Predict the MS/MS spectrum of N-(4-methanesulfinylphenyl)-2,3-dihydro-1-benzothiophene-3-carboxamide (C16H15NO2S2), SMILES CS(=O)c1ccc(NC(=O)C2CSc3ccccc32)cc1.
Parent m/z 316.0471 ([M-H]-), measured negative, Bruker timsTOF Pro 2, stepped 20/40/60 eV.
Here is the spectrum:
{"mz_values": [106.0300, 134.0254, 135.0280, 149.0071, 165.9973, 301.0237, 316.0471],
 "intensity_values": [3, 20, 15, 70, 51, 100, 25]}
Collision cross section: 177.7
